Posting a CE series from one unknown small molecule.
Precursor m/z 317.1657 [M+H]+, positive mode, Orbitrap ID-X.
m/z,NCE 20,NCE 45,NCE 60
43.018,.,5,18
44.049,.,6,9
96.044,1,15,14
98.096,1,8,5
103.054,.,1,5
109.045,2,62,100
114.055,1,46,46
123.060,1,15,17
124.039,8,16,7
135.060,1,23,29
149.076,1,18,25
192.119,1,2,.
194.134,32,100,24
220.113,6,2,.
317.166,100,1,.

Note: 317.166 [C18H22FN2O2+] is the top peak at low CE, replaced by 109.045 [C7H6F+] once the energy is high.
- Which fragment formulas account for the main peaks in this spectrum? 194.134 C12H17FN+; 149.076 C10H10F+; 135.060 C9H8F+; 124.039 C6H6NO2+; 123.060 C8H8F+; 109.045 C7H6F+; 96.044 C5H6NO+; 43.018 C2H3O+
- What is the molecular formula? C18H21FN2O2
- Resolved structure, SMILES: c1cc(C2CCCN(C(=O)Cc3cc(C)on3)CC2)ccc1F
